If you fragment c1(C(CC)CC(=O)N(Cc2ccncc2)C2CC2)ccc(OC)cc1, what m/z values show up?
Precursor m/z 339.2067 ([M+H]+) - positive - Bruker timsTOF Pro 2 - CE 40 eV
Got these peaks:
strong (>30%): 93.0572 [C6H7N+] 121.0650 [C8H9O+] 149.0967 [C10H13O+]
medium (5-30%): 80.0494 [C5H6N+] 92.0491 [C6H6N+] 106.0653 107.0632 120.0810 [C8H10N+] 132.0812 [C9H10N+] 133.0767 [C8H9N2+] 147.0919 [C9H11N2+] 148.0997 [C9H12N2+] 149.1079 [C9H13N2+] 339.2066 [C21H27N2O2+]
weak (<5%): 91.0539 [C7H7+] 119.0602 [C7H7N2+]
Ion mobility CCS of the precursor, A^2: 179.0
